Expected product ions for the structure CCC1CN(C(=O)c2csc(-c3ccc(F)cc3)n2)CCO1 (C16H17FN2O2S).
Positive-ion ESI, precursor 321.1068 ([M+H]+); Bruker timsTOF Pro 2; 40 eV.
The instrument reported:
# high (over 30%)
206.0074 [C10H5FNOS+]; 178.0126 [C9H5FNS+]
# mid (5 to 30%)
134.0408
# low (up to 5%)
205.0233 [C10H6FN2S+]; 224.0183
